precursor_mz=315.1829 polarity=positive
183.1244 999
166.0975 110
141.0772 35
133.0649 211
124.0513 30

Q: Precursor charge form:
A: [M+H]+
Q: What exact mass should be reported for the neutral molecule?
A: 314.1743
Q: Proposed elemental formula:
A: C17H22N4O2
Q: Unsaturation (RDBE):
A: 9
Q: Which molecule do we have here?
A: 1-(4-hydroxy-2,3-dihydro-1H-inden-1-yl)-3-[5-methyl-1-(propan-2-yl)-1H-pyrazol-3-yl]urea
Q: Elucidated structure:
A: Cc1cc(NC(=O)NC2CCc3c(O)cccc32)nn1C(C)C
Q: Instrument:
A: Bruker timsTOF Pro 2
Q: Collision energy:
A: 20 eV
Q: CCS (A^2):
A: 179.5
